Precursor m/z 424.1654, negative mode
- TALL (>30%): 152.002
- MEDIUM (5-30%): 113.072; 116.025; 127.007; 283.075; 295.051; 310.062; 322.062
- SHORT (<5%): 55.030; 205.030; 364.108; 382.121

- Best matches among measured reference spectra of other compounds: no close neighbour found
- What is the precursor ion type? [M-H]-
- Which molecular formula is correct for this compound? C21H24ClN7O
- Annotate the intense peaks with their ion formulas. 364.108 C18H15ClN7-; 322.062 C15H9ClN7-; 310.062 C14H9ClN7-; 295.051 C14H8ClN6-; 205.030 C9H6ClN4-; 127.007 C5H4ClN2-
- Which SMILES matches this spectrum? CC(C)(O)CNc1ncc(-c2ccnc(Nc3ccnc(Cl)c3)n2)c(CC2CC2)n1
- Record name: Vps34-IN-1
- MS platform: Orbitrap ID-X
- Collision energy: 60% (normalized)
